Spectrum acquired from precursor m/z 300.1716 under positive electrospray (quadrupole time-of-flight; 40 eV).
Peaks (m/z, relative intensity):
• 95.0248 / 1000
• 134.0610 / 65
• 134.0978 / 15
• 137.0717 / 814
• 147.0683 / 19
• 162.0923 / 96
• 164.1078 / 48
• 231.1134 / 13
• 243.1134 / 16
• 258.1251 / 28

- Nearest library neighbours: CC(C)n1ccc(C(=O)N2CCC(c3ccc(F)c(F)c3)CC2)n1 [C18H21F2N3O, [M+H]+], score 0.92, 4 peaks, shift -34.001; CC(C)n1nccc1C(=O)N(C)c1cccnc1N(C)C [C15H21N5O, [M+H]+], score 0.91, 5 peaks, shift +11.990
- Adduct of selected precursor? [M+H]+
- Calc. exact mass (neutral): 299.1634
- Formulas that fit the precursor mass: C17H21N3O2 (+3.2 ppm), C12H22ClN7 (+6.0 ppm), C14H25N3O2S (-8.1 ppm); 22 CHNOPSFCl formulas within 10 ppm
- Top-ranked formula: C17H21N3O2
- Label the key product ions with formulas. 162.0923 C10H12NO+, 137.0717 C7H9N2O+, 95.0248 C4H3N2O+
- Please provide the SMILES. CCCn1cc(C(=O)N2CC(C)Oc3cc(C)ccc32)cn1
